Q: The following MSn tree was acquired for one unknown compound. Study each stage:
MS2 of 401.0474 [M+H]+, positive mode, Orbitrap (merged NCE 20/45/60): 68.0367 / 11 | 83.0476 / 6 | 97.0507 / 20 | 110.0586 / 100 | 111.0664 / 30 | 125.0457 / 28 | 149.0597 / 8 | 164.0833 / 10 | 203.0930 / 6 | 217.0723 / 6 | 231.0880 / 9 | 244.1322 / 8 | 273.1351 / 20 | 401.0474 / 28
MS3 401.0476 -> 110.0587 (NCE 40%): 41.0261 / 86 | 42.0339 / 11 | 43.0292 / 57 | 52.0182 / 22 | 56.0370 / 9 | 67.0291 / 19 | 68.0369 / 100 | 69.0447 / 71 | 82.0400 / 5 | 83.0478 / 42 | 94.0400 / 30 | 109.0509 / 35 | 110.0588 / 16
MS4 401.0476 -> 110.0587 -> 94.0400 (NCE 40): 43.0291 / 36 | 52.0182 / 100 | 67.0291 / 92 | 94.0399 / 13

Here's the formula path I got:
C14H18IN4O2+ -(C10H12IO2)-> C4H6N4+ -(H2N)-> C4H4N3+
FORMULA	C14H17IN4O2
CLASS	Organic oxygen compounds > Organooxygen compounds > Ethers
SMILES	COc1cc(C(C)C)c(Oc2cnc(N)nc2N)cc1I
